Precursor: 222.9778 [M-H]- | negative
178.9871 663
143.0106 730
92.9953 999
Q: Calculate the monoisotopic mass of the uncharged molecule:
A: 223.9852
Q: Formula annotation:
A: C8H4ClF3O2
Q: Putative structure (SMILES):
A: c1c(Cl)ccc(C(=O)O)c1C(F)(F)F
Q: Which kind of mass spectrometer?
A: Orbitrap ID-X
Q: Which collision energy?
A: NCE 60%
